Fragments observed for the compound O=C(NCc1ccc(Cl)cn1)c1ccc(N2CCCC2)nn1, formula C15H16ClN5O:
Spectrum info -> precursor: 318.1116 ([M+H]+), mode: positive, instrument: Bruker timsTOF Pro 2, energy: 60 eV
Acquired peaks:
- 77.039 | 582
- 78.034 | 371
- 79.030 | 114
- 80.050 | 97
- 81.045 | 177
- 90.034 | 185
- 91.055 | 305
- 92.051 | 230
- 94.041 | 97
- 94.066 | 144
- 99.000 | 119
- 104.050 | 250
- 106.040 | 64
- 108.056 | 102
- 118.065 | 105
- 119.060 | 80
- 120.081 | 1000
- 126.011 | 333
- 131.061 | 158
- 148.076 | 269
Collision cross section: 178.5
